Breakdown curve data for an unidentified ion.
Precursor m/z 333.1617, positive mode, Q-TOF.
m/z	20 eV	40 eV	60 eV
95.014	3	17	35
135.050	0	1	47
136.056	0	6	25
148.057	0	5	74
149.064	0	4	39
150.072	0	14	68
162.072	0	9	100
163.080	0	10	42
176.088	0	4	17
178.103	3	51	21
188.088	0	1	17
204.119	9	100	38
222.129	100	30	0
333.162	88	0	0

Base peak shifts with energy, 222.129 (C13H17FNO+) first, then 162.072 (C10H9FN+) at the top of the ramp.
Question: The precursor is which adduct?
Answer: [M+H]+
Question: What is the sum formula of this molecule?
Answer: C18H21FN2O3
Question: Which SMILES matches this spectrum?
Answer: c1(F)ccc(N2CCC(O)CC2)c(C(C)NC(=O)c2ccco2)c1
